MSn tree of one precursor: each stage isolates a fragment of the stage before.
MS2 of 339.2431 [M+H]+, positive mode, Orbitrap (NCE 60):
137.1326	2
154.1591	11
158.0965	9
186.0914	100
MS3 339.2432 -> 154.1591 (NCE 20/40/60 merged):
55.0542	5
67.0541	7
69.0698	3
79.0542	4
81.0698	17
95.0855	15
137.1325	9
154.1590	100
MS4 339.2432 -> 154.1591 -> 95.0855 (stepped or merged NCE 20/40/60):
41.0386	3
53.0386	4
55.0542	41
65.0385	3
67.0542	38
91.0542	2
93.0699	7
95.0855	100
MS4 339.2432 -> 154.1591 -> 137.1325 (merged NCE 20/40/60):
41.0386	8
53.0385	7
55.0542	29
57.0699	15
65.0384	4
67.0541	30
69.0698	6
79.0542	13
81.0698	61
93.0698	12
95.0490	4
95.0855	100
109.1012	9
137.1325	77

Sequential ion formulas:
C22H31N2O+ -(C12H11NO)-> C10H20N+ -(C3H9N)-> C7H11+
C22H31N2O+ -(C12H11NO)-> C10H20N+ -(H3N)-> C10H17+
{"formula": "C22H30N2O", "smiles": "C(c1c(C)[nH]c2c(C)cccc2c1=O)N1CC2(C)CC1CC(C)(C)C2"}
